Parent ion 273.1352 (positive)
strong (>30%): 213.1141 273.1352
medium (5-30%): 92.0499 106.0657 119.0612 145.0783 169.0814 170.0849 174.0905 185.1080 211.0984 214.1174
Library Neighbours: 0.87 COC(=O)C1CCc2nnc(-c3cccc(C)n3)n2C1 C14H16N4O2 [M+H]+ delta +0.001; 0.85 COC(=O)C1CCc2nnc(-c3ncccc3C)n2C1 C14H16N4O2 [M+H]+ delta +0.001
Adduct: [M+H]+
Formula: C14H16N4O2
Rdbe: 9
Name: methyl 3-(6-methylpyridin-2-yl)-5H,6H,7H,8H-[1,2,4]triazolo[4,3-a]pyridine-7-carboxylate
Smiles: COC(=O)C1CCn2c(nnc2-c2cccc(C)n2)C1
Instrument: Bruker timsTOF Pro 2
Collision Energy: 40 eV
Ccs: 161.8
